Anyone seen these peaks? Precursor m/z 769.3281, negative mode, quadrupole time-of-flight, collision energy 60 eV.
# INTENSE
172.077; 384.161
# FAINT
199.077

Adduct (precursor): [2M-H]-. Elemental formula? C25H23NO3. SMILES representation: O=C(O)C(CNC(=O)C1C2Cc3ccccc3C21)Cc1ccc2ccccc2c1.
